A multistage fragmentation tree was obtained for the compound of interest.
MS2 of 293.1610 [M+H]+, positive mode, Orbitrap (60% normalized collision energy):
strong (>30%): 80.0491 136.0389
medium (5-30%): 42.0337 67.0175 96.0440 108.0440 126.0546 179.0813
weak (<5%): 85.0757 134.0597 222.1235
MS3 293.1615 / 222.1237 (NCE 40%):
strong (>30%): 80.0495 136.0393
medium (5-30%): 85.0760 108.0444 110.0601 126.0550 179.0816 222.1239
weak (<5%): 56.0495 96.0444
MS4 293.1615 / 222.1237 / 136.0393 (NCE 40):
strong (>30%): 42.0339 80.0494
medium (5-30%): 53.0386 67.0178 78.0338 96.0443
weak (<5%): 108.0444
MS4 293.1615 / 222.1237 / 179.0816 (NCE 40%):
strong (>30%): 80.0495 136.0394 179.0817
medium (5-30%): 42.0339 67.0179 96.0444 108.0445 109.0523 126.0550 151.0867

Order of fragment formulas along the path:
C14H21N4O3+, minus C3H5NO gives C11H16N3O2+, minus C4H10N2 gives C7H6NO2+
C14H21N4O3+, minus C3H5NO gives C11H16N3O2+, minus C2H5N gives C9H11N2O2+
Question: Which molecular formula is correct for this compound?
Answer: C14H20N4O3
Question: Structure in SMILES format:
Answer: CCNC(=O)N1CCN(C(=O)c2ccn(C)c(=O)c2)CC1
